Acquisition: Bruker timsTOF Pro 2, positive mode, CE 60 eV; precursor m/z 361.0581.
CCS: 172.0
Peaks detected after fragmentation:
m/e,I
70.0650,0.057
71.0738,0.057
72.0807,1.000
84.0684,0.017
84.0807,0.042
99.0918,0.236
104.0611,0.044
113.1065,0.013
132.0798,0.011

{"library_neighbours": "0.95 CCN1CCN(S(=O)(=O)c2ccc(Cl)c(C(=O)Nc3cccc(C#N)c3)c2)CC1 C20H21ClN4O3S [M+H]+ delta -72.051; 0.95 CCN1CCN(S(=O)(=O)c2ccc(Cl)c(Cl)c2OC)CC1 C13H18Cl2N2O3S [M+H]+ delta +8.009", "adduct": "[M+H]+", "neutral_mass": "360.0507", "formula": "C14H21BrN2O2S", "fragments": "99.0918 C5H11N2+; 72.0807 C4H10N+; 70.0650 C4H8N+", "smiles": "CCN1CCN(S(=O)(=O)c2cc(C)c(C)cc2Br)CC1"}
